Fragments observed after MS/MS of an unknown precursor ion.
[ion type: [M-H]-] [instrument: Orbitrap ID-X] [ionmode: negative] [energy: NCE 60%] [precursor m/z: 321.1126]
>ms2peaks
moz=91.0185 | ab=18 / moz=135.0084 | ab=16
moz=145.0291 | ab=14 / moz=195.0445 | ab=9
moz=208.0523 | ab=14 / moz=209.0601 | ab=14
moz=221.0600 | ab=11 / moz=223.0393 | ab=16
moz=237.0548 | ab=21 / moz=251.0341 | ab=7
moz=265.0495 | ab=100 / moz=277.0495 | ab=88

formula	C20H18O4
name	Neobavaisoflavone
smiles	CC(C)=CCc1cc(-c2coc3cc(O)ccc3c2=O)ccc1O
